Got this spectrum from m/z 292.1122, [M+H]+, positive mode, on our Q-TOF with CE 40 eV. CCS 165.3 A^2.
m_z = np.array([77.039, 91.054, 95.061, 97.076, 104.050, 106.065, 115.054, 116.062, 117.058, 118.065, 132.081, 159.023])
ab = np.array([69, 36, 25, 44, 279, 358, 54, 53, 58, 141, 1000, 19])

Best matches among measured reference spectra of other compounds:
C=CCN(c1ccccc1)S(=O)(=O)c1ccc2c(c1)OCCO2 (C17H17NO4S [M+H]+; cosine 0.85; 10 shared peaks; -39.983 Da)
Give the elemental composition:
C14H17N3O2S
Precursor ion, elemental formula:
C14H18N3O2S+
What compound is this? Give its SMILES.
c1c(S(=O)(=O)N(CC=C)c2ccccc2)nc(C)n1C
